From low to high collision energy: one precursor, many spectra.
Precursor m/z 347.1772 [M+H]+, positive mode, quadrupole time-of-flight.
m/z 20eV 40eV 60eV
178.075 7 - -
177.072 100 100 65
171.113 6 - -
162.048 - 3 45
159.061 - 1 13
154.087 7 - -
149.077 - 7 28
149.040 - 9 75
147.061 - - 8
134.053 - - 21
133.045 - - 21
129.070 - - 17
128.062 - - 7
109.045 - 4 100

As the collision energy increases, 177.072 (C11H10FO+) gives way to 109.045 (C7H6F+) as the dominant ion.
FRAGMENTS	177.072 C11H10FO+, 162.048 C10H7FO+, 159.061 C11H8F+, 149.077 C10H10F+, 149.040 C9H6FO+, 134.053 C9H7F+, 133.045 C9H6F+, 129.070 C10H9+
FORMULA	C19H23FN2O3
SMILES	C(CNC(=O)C1CC1)CC(=O)NC(C)c1oc2ccc(F)cc2c1C
